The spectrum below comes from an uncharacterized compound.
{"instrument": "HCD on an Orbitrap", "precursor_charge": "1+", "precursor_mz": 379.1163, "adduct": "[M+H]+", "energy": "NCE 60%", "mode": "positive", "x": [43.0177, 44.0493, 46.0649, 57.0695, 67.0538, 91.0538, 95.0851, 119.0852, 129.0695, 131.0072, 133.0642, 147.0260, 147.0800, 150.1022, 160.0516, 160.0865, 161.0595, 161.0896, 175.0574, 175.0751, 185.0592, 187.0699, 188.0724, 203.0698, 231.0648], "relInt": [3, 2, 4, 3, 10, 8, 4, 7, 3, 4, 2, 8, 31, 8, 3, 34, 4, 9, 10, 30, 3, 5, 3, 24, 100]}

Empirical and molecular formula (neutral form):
C22H18O6
Tentative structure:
Cc1cc2oc(=O)c(C)c(C)c2c2c1C(=O)CC(c1ccc3c(c1)OCO3)O2
